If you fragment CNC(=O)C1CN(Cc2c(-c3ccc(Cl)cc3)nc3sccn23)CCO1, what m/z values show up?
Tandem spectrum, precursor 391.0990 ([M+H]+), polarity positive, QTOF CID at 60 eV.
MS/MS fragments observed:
247.010;0.21|235.010;0.23|219.999;0.32|212.041;0.47|211.033;1.00|200.041;0.10
185.030;0.08|157.098;0.06
